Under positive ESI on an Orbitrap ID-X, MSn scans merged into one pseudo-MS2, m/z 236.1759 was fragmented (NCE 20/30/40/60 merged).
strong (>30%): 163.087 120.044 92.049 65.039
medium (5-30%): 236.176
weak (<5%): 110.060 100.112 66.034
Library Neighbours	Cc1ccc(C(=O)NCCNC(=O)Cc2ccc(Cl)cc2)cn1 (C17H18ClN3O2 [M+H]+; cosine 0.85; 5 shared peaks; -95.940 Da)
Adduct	[M+H]+
Formula	C13H21N3O
Groups	amide; tertiary amine; aniline nitrogen; benzene ring
Smiles	CCN(CC)CCNC(=O)c1ccc(N)cc1
Name	Procainamide
